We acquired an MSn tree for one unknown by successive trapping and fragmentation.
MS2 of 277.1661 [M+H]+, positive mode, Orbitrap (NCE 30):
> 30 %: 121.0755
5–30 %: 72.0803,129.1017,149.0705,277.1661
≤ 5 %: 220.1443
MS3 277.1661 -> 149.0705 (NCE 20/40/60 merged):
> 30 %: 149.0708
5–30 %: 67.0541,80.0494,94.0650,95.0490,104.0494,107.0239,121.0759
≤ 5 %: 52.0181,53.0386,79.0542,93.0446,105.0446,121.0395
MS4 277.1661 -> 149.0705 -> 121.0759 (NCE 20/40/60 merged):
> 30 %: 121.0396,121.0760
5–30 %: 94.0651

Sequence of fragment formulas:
C14H21N4O2+ -(C6H12N2O)-> C8H9N2O+ -(CO)-> C7H9N2+
Formula: C14H20N4O2
Inferred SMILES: CC1CN(C(=O)C2CCCc3[nH]ncc32)CC(=O)N1C
